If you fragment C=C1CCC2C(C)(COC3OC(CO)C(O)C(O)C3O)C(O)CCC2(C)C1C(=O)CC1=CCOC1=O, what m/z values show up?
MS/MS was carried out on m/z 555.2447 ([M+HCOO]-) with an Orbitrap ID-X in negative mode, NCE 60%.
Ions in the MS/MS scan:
           ProductMz    RelativeIntensity
-----------------------------------------
             59.0134                  100
             71.0134                   67
             85.0291                   47
            101.0240                   38
            303.1948                   28
             73.0291                   23
            255.1742                   18
             83.0135                   17
            113.0242                   16
             55.0185                   15
             44.9978                   11
             57.0342                   10
             95.0135                    9
             89.0241                    7
            288.1709                    5
            319.1896                    4
